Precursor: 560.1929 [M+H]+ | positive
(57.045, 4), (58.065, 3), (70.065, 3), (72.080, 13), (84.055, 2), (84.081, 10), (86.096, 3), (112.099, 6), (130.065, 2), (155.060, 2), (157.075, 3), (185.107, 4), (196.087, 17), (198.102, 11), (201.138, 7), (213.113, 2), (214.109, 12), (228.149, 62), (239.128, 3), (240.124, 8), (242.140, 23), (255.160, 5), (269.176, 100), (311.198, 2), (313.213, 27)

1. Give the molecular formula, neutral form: C26H31Cl2N7O3
2. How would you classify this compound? Diazinanes / Piperazines
3. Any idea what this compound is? Infigratinib
4. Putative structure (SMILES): CCN1CCN(c2ccc(Nc3cc(N(C)C(=O)Nc4c(Cl)c(OC)cc(OC)c4Cl)ncn3)cc2)CC1
5. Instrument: Orbitrap ID-X
6. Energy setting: 60% (normalized)
